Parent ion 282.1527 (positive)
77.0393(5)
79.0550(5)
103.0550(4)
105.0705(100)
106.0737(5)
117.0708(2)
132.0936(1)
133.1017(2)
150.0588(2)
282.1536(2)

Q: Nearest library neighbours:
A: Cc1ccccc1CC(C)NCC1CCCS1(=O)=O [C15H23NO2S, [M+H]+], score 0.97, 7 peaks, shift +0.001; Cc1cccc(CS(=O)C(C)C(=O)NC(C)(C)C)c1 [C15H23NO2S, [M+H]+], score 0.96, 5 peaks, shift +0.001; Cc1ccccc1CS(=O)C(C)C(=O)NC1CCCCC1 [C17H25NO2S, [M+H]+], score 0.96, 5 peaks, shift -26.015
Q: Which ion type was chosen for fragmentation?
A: [M+H]+
Q: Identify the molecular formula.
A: C15H23NO2S
Q: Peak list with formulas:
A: 105.0705 C8H9+, 103.0550 C8H7+, 79.0550 C6H7+, 77.0393 C6H5+
Q: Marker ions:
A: 77.0393 = phenyl
Q: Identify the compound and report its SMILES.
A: Cc1ccccc1CCCN1CCS(=O)(=O)CC1C
Q: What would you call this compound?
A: 3-methyl-4-[3-(2-methylphenyl)propyl]-1lambda6-thiomorpholine-1,1-dione
Q: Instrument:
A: Bruker timsTOF Pro 2
Q: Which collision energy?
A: 40 eV
Q: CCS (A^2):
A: 161.1
